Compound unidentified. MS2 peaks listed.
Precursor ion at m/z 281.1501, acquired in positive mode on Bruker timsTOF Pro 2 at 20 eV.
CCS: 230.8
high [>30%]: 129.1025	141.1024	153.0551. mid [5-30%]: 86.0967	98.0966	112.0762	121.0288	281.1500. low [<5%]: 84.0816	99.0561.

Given [M+H]+, one obtains M = 281.1501 - 1.0073 = 280.1428 Da.
A 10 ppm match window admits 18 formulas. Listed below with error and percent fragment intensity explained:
C14H20N2O4 +1.8 ppm, 99%
C11H21FN2O5 -2.2 ppm, 51%
C12H22F2N2OS +2.6 ppm, 91%
C9H21ClN6O2 +4.9 ppm, 91%
Highest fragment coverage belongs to C14H20N2O4, which deviates by +1.8 ppm and has RDBE 6.
Assigned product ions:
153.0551 C8H9O3+, loss of C6H12N2O
141.1024 C7H13N2O+, loss of C7H8O3
129.1025 C6H13N2O+, loss of C8H8O3
121.0288 C7H5O2+, loss of C7H16N2O2
112.0762 C6H10NO+, loss of C8H11NO3
99.0561 C4H7N2O+, loss of C10H14O3
86.0967 C5H12N+, loss of C9H9NO4
Assign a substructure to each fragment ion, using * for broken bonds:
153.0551 *Cc1cc(C(=O)OC)c(C)o1
141.1024 *CNC(=O)N(C)CC(=C)C
129.1025 *NC(=O)N(C)CC(=C)C
121.0288 *Cc1cc(C(*)=O)c(C)o1
The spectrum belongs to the C14H20N2O4 compound C=C(C)CN(C)C(=O)NCc1cc(C(=O)OC)c(C)o1.
